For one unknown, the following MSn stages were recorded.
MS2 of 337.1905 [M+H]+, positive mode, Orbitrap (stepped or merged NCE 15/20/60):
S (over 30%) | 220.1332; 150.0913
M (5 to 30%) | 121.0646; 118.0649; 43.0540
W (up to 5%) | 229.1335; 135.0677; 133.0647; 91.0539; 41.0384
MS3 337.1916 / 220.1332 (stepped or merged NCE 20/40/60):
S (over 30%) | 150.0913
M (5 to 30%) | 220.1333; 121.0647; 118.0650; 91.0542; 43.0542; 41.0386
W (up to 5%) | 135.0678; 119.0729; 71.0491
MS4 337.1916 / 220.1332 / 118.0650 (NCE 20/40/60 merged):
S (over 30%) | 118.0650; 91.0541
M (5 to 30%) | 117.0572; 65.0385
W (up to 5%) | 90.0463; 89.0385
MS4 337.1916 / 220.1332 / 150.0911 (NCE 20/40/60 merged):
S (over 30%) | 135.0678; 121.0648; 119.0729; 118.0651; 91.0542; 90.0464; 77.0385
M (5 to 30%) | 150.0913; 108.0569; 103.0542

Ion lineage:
C21H25N2O2+, minus C8H7N gives C13H18NO2+, minus C5H10O2 gives C8H8N+
C21H25N2O2+, minus C8H7N gives C13H18NO2+, minus C4H6O gives C9H12NO+
What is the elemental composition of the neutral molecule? C21H24N2O2
Enter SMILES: c12ccccc1[nH]cc2C(CNC(=O)C(C)C)c1ccc(OC)cc1
